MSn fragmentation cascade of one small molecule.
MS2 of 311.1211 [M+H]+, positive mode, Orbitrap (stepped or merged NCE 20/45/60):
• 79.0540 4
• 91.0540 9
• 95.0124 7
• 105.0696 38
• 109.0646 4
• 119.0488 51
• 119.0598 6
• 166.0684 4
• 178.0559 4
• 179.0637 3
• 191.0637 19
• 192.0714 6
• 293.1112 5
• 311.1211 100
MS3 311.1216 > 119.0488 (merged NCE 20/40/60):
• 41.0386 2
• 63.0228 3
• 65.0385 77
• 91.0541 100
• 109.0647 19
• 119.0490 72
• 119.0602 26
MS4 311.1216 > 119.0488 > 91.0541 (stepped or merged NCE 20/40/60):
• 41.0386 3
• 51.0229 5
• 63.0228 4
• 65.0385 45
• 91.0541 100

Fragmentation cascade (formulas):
C18H19N2OS+ -(C10H12N2S)-> C8H7O+ -(CO)-> C7H7+
{"formula": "C18H18N2OS", "smiles": "Cc1ccc(C(=O)CSc2nc(C)c(C)c(C)c2C#N)cc1", "name": "4,5,6-trimethyl-2-{[2-(4-methylphenyl)-2-oxoethyl]sulfanyl}nicotinonitrile"}
